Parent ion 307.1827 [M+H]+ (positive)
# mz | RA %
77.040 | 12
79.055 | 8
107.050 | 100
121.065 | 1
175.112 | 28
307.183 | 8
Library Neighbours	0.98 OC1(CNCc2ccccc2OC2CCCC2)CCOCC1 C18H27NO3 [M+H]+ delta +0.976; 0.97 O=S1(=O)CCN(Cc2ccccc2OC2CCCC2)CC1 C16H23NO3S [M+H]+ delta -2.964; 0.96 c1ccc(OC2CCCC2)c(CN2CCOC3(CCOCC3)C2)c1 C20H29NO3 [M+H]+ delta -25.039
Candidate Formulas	C18H27O2P (+1.8 ppm), C17H23FN2O2 (+3.5 ppm), C20H22N2O (+7.2 ppm), C14H27FN2O2S (-7.5 ppm), C14H24F6 (-9.1 ppm); 21 CHNOPSFCl formulas within 10 ppm
Formula	C17H23FN2O2
Precursor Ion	C17H24FN2O2+
Fragments	175.112 C12H15O+
Groups	amide, tertiary amine, benzene ring, pyrrolidine
Smiles	NC(=O)C1CC(F)CN1Cc1ccccc1OC1CCCC1
Instrument	Bruker timsTOF Pro 2
Collision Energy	20/40/60 eV combined
Ccs	168.0
